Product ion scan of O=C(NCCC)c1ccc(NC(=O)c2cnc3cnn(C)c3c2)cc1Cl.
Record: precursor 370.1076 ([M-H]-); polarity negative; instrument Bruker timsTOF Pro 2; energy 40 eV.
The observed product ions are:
+++ (> 30 %): m/z 132.0569 [C7H6N3-] 370.1094 [C18H17ClN5O2-] 151.9908 [C7H3ClNO-]
++ (5–30 %): m/z 249.0787 [C14H9N4O-] 237.0429 [C11H10ClN2O2-] 285.0551 [C14H10ClN4O-]
+ (≤ 5 %): m/z 284.0469 206.0721 116.0139 [C7H2NO-] 159.0191 [C8H3N2O2-]
CCS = 197.1
